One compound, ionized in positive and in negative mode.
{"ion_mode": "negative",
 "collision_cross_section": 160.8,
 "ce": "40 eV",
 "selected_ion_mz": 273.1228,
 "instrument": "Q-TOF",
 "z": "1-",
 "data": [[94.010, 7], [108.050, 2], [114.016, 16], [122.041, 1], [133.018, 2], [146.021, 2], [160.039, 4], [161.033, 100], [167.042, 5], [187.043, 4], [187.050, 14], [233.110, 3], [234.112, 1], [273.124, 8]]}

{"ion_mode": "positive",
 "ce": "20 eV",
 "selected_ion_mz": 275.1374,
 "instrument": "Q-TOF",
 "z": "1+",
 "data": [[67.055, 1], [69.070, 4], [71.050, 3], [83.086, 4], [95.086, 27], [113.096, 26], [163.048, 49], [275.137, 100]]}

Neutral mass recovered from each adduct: 274.1301 from 273.1228 as [M-H]-, 274.1301 from 275.1374 as [M+H]+.
{"formula": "C13H17F3N2O", "fragments": "from the [M-H]- precursor, 187.050 C8H6F3N2-, 167.042 C8H5F2N2-, 161.033 C6H4F3N2-, 160.039 C7H5F3N-", "smiles": "FC(F)(F)c1ccc(NC(C)C2CCOCC2)nc1"}
